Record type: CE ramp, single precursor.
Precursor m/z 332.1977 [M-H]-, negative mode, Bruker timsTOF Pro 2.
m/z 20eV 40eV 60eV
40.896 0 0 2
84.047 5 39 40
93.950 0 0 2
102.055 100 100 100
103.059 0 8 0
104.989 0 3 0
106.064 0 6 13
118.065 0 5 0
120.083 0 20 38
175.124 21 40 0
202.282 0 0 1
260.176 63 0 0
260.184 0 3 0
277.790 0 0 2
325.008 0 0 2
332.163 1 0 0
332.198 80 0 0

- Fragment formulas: 260.176 C15H22N3O-; 175.124 C11H15N2-; 120.083 C8H10N-; 102.055 C4H8NO2-; 84.047 C4H6NO-
- Molecular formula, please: C18H27N3O3
- Proposed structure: c1ccc(N2CCN(CCC(=O)N(C)CCC(=O)O)CC2)cc1C
- Which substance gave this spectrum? 3-{N-methyl-3-[4-(3-methylphenyl)piperazin-1-yl]propanamido}propanoic acid
